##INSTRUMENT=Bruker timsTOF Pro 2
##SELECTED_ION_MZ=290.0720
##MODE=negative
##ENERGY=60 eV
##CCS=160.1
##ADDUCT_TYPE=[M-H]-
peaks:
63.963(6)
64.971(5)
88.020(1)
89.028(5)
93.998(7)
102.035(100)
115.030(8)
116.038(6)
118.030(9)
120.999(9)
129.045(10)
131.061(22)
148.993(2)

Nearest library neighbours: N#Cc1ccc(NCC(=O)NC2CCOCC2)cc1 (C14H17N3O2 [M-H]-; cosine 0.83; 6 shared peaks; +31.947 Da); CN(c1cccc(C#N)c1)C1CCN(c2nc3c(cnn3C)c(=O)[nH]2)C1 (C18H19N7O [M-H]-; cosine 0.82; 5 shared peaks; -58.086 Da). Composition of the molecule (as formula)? C12H13N5O2S. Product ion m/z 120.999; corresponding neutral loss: C6H9N4O2. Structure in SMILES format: c1ccc(C#N)cc1S(=O)(=O)N(C)Cc1nc(C)n[nH]1.
